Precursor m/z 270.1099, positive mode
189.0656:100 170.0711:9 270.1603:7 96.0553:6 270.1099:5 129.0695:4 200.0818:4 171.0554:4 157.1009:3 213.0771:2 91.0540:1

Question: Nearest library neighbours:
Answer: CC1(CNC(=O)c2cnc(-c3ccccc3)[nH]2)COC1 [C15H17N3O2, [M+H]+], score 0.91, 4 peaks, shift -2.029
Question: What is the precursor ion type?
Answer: [M+H]+
Question: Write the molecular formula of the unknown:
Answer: C12H11N7O
Question: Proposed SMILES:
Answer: n1[nH]nnc1CNC(=O)c1ccn(-c2ccccc2)n1
Question: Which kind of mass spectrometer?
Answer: Orbitrap ID-X
Question: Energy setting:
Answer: NCE 20%
